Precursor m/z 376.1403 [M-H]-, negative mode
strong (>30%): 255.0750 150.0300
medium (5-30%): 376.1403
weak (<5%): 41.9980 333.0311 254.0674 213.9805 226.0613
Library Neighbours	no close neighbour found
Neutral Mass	377.1488
Formula	C20H19N5O3
Precursor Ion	C20H18N5O3-
Fragments	254.0674 C12H8N5O2-, 150.0300 C6H4N3O2-, 41.9980 CNO-
Diagnostic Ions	41.9980 = cyanate
Smiles	COc1ccc(Cn2c(=O)n(C)c(=O)c3c(Nc4ccccc4)[nH]nc32)cc1
Instrument	Orbitrap ID-X
Collision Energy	NCE 45%
